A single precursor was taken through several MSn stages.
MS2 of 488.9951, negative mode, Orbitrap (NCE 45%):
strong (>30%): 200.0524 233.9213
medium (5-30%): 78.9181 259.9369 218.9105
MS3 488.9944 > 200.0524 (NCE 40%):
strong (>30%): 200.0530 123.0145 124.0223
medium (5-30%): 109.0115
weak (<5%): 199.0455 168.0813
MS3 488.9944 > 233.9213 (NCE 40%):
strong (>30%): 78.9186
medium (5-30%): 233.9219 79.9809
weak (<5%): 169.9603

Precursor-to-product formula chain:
C21H18BrN2O3S2- -(C9H8BrNO3S)-> C12H10NS-
Question: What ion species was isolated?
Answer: [M-H]-
Question: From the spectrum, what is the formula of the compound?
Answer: C21H19BrN2O3S2
Question: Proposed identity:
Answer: 2-{[(4-bromophenyl)sulfonyl]amino}-N-[2-(phenylsulfanyl)phenyl]propanamide
Question: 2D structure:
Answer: CC(NS(=O)(=O)c1ccc(Br)cc1)C(=O)Nc1ccccc1Sc1ccccc1
